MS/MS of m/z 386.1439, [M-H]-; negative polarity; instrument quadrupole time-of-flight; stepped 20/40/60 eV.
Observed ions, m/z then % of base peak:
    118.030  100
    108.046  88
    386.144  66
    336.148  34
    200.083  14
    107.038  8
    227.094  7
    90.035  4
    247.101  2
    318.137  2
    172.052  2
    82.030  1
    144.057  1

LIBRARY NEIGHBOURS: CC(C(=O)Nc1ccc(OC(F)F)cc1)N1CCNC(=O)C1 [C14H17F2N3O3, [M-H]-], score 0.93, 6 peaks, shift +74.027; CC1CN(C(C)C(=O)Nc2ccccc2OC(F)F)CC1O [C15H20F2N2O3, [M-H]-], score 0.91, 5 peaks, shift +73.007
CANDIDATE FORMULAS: C19H19F2N5O2 (+1.3 ppm), C12H26ClN5O7 (-2.3 ppm), C14H19F6N5O (+4.6 ppm); 92 CHNOPSFCl formulas within 10 ppm
FORMULA: C19H19F2N5O2
SMILES: N#Cc1ccnc(N2CCN(CC(=O)Nc3ccccc3OC(F)F)CC2)c1
